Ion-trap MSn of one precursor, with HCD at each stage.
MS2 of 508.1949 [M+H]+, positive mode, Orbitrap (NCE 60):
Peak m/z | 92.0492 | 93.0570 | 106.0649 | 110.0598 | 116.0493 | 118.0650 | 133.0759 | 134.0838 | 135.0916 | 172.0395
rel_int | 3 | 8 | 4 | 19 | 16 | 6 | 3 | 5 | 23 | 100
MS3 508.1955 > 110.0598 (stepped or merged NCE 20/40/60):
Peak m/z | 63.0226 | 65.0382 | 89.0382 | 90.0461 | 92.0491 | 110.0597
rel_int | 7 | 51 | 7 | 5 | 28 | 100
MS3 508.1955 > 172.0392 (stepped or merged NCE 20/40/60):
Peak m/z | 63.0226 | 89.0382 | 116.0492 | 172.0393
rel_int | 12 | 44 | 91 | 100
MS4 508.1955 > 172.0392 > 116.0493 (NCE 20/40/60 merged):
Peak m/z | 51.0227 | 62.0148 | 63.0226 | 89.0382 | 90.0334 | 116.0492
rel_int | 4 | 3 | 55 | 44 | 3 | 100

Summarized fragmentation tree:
C27H25F3N5O2+ -(C17H19F3N4)-> C10H6NO2+ -(C2O2)-> C8H6N+
Formula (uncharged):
C27H24F3N5O2
What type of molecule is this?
Benzene and substituted derivatives / Anilides
Canonical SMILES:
O=C(Nc1cc(C(F)(F)F)ccc1N1CCN(Cc2ccccn2)CC1)c1ccc(-c2ccncc2)o1
What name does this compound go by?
SPHINX31
